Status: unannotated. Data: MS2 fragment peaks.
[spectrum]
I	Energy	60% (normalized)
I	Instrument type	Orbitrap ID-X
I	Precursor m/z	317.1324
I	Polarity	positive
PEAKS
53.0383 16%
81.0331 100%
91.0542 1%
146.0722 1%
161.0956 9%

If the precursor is [M+H]+, then M = 317.1324 - 1.0073 = 316.1251 Da.
Mass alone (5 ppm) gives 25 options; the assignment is C17H20N2O2S, error +1.8 ppm, RDBE 9.
How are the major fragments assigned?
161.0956 C11H13O+, loss of C6H8N2OS
81.0331 C5H5O+, loss of C12H16N2OS
53.0383 C4H5+, loss of C13H16N2O2S
Observed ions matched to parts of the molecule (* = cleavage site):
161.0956 *C(=O)c1ccc(C(C)(C)C)cc1
81.0331 *Cc1ccco1
Best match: CC(C)(C)c1ccc(C(=O)NC(=S)NCc2ccco2)cc1 [C17H20N2O2S]
Exact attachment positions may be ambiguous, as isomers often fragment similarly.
